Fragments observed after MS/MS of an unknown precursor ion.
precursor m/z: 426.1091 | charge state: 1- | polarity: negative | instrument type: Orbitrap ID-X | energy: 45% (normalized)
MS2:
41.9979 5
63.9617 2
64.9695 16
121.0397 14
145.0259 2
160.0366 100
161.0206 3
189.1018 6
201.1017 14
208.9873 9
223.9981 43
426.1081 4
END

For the [M-H]- case the neutral comes to 426.1091 + 1.0073 = 427.1164 Da.
112 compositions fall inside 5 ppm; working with C19H20F3N3O3S (-3.2 ppm; RDBE 10).
Observed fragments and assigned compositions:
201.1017 C12H13N2O-, loss of C7H6F3NO2S
189.1018 C11H13N2O-, loss of C8H6F3NO2S
121.0397 C6H5N2O-, loss of C13H14F3NO2S
64.9695 HO2S-, loss of C19H18F3N3O
41.9979 CNO-, loss of C18H19F3N2O2S; cyanate
Putative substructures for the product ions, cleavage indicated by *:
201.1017 *CC1CCN(C(=O)c2ccncc2)CC1
189.1018 *C1CCN(C(=O)c2ccncc2)CC1
121.0397 *N(*)C(=O)c1ccncc1
Structure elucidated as O=C(c1ccncc1)N1CCC(CNS(=O)(=O)c2ccc(C(F)(F)F)cc2)CC1; its formula is C19H20F3N3O3S.
